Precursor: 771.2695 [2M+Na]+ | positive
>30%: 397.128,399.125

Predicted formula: C20H23ClN2O3. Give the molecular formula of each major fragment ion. 397.128 C20H23ClN2NaO3+. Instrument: Bruker timsTOF Pro 2. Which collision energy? 20 eV. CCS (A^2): 267.9.
